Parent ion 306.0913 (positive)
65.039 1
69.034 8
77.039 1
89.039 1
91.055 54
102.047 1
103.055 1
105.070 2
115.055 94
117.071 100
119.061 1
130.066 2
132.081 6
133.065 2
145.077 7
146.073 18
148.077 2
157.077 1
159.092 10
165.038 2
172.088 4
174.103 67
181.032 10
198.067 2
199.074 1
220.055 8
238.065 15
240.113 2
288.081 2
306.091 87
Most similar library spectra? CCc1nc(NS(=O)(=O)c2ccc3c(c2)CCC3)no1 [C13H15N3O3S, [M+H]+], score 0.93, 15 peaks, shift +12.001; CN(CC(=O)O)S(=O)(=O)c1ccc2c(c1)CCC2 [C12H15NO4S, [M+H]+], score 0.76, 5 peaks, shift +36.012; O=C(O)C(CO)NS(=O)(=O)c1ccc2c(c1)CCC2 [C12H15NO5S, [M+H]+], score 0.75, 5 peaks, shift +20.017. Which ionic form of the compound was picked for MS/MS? [M+H]+. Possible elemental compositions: C14H12F5NO (+0.4 ppm), C14H13ClFN5 (-1.1 ppm), C14H15N3O3S (+2.0 ppm), C15H16NO4P (+7.6 ppm); 52 CHNOPSFCl formulas within 10 ppm. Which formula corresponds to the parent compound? C14H15N3O3S. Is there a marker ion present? 91.055 = benzyl/tropylium. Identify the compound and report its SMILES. O=S(=O)(Nc1noc(C2CC2)n1)c1ccc2c(c1)CCC2. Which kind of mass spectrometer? Bruker timsTOF Pro 2. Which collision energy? 20/40/60 eV combined. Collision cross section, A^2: 172.4.
